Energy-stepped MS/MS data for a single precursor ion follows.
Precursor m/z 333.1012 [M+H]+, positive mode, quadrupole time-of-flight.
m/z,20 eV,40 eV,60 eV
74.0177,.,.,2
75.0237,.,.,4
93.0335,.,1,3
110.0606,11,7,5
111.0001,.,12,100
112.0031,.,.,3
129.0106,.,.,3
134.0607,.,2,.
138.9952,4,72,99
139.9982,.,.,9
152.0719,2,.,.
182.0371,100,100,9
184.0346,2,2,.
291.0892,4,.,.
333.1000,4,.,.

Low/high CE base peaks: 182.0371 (C9H9ClNO+) / 111.0001 (C6H4Cl+).
1. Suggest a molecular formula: C17H17ClN2O3
2. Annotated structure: CC(=O)Nc1cccc(OCCNC(=O)c2cccc(Cl)c2)c1
